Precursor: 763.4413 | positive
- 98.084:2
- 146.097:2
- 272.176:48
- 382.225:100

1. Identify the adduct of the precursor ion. [2M+H]+
2. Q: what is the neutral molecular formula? C21H27N5O2
3. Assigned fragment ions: 382.225 C21H28N5O2+; 272.176 C16H22N3O+
4. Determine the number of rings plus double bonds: 11
5. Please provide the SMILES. C1(=O)C(N2CCN(Cc3nnc(C4CC4)o3)CC2)CCCN1c1ccccc1
6. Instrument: Bruker timsTOF Pro 2
7. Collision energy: 20/40/60 eV combined
8. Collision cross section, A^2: 273.4
